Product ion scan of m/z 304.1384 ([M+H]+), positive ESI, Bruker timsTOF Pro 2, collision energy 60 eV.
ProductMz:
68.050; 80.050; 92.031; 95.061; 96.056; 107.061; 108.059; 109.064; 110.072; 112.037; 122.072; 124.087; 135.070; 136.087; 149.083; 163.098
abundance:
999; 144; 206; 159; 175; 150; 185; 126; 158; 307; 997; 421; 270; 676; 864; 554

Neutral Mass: 303.1307
Precursor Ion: C12H17F3N5O+
Fragments: 163.098 C8H11N4+; 136.087 C7H10N3+; 124.087 C6H10N3+; 122.072 C6H8N3+; 68.050 C4H6N+
Formula: C12H16F3N5O
Rdbe: 6
Groups: amide; tertiary amine; trifluoromethyl
Smiles: O=C(CN1CCn2c(nnc2C2CC2)C1)NCC(F)(F)F
